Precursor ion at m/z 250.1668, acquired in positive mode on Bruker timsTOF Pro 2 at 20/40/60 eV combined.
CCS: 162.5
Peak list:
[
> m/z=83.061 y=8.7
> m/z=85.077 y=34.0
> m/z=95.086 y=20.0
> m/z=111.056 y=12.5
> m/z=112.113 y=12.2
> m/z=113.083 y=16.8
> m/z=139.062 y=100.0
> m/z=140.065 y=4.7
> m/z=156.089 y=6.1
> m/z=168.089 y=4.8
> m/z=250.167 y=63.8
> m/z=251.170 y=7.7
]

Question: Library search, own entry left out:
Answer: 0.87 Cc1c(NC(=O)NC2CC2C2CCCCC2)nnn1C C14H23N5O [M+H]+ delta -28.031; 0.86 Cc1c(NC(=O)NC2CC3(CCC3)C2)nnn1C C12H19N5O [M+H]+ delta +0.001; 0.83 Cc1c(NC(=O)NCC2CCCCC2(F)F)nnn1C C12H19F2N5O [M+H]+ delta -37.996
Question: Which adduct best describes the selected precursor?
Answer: [M+H]+
Question: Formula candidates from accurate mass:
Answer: C12H19N5O (+2.3 ppm), C9H20FN5O2 (-2.3 ppm), C11H24ClN3O (-5.1 ppm); 6 CHNOPSFCl formulas within 10 ppm
Question: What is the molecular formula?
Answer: C12H19N5O
Question: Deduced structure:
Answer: C(NC(=O)Nc1nnn(C)c1C)C1CC=CCC1
Question: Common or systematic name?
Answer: 1-[(cyclohex-3-en-1-yl)methyl]-3-(1,5-dimethyl-1H-1,2,3-triazol-4-yl)urea
